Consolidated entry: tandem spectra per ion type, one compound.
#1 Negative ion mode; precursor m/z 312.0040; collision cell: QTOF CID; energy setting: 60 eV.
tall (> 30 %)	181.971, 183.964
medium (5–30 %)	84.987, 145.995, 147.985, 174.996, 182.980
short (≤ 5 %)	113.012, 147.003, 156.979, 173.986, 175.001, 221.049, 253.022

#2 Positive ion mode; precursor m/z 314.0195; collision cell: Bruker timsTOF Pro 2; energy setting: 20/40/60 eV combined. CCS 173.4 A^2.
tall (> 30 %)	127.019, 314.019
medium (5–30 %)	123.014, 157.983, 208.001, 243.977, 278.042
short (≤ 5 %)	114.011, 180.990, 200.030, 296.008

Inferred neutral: 313.0113 from 312.0040 as [M-H]-, 313.0122 from 314.0195 as [M+H]+
1. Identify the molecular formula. C12H12ClN3OS2
2. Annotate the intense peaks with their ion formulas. from the [M-H]- precursor, 183.964 C7H3ClNOS-, 147.985 C7H2NOS-, 84.987 C2HN2S-
3. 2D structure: CC(C)C(=O)Nc1ccc(Sc2nncs2)c(Cl)c1
